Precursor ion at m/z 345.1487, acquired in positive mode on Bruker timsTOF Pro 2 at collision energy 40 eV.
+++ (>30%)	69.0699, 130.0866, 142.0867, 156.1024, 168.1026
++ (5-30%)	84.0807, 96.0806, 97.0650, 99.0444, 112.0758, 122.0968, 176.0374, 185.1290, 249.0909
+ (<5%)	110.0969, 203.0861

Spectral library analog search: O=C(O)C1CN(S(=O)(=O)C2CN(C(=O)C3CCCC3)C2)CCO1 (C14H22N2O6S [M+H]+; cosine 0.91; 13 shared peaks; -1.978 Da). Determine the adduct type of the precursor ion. [M+H]+. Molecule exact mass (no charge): 344.1406. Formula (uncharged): C15H24N2O5S. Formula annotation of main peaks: 130.0866 C6H12NO2+; 112.0758 C6H10NO+; 97.0650 C6H9O+; 84.0807 C5H10N+; 69.0699 C5H9+. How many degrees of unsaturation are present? 5. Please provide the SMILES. O=C(O)C1CCCN(S(=O)(=O)C2CN(C(=O)C3CCCC3)C2)C1.
